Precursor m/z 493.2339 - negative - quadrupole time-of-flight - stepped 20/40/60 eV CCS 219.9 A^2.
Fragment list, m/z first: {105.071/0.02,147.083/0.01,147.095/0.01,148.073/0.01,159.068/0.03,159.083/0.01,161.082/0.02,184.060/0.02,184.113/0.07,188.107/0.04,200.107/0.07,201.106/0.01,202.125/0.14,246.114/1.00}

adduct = [2M-H]-
formula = C14H17NO3
fragments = 246.114 C14H16NO3-, 202.125 C13H16NO-, 200.107 C13H14NO-, 188.107 C12H14NO-, 184.113 C13H14N-
smiles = C=CCN(CC(=O)O)C(=O)c1cc(C)cc(C)c1
